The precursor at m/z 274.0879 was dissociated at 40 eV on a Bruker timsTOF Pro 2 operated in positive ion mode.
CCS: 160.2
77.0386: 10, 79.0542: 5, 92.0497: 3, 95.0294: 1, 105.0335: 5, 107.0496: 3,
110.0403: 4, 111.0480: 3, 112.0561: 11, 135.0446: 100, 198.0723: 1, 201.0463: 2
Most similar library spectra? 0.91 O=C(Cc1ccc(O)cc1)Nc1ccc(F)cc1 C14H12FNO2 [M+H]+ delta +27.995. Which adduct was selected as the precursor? [M+H]+. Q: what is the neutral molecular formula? C15H12FNO3. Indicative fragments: 135.0446 = methylenedioxybenzyl or methoxybenzoyl, 107.0496 = hydroxybenzyl, 77.0386 = phenyl. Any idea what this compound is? 2-(1,3-dioxaindan-5-yl)-N-(2-fluorophenyl)acetamide. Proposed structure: O=C(Cc1ccc2c(c1)OCO2)Nc1ccccc1F.
